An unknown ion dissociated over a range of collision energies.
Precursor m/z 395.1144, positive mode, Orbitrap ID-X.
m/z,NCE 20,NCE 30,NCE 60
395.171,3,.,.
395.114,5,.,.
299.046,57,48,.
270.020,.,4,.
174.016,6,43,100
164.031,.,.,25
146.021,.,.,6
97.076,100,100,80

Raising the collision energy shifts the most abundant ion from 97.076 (C5H9N2+) to 174.016 (C7H3F3NO+).
ADDUCT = [M+H]+
FORMULA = C18H17F3N4OS
SMILES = Cc1cc(C)n(C(CNC(=O)c2ccc(C(F)(F)F)nc2)c2ccsc2)n1
